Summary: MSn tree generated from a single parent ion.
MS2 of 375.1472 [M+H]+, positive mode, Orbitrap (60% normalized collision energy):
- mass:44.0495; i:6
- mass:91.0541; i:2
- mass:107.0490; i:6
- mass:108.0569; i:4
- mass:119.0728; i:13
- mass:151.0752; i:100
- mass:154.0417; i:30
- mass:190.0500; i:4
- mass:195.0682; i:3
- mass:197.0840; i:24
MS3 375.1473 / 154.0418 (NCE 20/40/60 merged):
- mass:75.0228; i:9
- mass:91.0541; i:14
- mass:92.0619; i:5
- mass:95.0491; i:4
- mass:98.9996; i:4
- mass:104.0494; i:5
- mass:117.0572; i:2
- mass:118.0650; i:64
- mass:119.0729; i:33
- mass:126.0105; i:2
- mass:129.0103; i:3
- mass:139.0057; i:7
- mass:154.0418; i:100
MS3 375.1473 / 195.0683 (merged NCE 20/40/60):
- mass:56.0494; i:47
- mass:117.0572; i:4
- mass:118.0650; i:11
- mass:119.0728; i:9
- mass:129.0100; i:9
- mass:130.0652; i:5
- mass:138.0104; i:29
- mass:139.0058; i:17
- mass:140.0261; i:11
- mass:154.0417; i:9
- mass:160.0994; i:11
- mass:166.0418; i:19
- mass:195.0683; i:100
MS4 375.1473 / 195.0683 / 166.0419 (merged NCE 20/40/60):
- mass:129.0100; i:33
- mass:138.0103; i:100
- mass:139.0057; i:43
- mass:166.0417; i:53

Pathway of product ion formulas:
C20H24ClN2O3+, minus C12H15NO3 gives C8H9ClN+
C20H24ClN2O3+, minus C10H12O3 gives C10H12ClN2+, minus CH3N gives C9H9ClN+
Which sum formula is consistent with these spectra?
C20H23ClN2O3
Structure, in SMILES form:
COc1ccc(CC(=O)N2CCN(c3ccc(Cl)cc3)CC2)cc1OC
